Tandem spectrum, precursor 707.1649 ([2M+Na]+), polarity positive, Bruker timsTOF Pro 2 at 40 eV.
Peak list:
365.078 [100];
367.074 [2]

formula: C17H15ClN4O2
